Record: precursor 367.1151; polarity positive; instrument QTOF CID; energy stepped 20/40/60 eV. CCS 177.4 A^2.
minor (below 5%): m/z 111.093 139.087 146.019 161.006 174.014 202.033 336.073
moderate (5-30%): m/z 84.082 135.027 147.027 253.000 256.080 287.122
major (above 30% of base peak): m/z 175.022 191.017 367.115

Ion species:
[M+H]+
The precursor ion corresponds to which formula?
C17H23N2O3S2+
Write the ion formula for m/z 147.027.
C9H7S+
Interpret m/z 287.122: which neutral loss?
CH4O2S
Key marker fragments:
84.082 = tetrahydropyridinium (piperidine type)
Identify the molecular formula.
C17H22N2O3S2
Q: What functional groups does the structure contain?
amide, secondary amine, benzene ring, piperidine, thiophene
Annotation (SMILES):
CNC1CCCN(C(=O)c2sc3ccccc3c2CS(C)(=O)=O)C1
